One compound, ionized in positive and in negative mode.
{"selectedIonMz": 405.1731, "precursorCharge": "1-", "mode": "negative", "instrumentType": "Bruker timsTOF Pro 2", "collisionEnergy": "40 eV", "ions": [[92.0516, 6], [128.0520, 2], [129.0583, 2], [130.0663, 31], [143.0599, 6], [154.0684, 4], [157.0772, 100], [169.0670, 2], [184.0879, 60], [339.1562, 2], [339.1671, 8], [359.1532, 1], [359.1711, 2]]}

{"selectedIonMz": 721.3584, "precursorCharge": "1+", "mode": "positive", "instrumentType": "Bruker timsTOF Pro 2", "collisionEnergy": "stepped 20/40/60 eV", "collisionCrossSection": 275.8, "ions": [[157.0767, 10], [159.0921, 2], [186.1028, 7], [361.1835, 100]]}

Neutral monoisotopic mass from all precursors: 360.1749 from 405.1731 as [M+HCOO]-; 360.1756 from 721.3584 as [2M+H]+.
Based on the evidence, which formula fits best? C19H22F2N4O
Which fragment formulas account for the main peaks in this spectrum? from the [M+HCOO]- precursor, 184.0879 C11H10N3-; 157.0772 C10H9N2-
Name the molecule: N-[4-(difluoromethyl)cyclohexyl]-1-phenyl-1H,4H,5H,6H-pyrrolo[3,4-c]pyrazole-5-carboxamide
Assigned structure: O=C(NC1CCC(C(F)F)CC1)N1Cc2cnn(-c3ccccc3)c2C1
